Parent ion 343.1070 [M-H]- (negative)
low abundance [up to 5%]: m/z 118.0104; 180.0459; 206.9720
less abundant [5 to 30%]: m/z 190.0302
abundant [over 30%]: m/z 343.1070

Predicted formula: C16H16F4N2O2. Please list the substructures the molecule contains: amide, lactam, benzene ring, piperidine, trifluoromethyl, aryl fluoride. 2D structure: O=C1Nc2ccc(F)cc2C1CC(=O)N1CCCC(C(F)(F)F)C1. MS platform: Orbitrap ID-X. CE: NCE 20%.
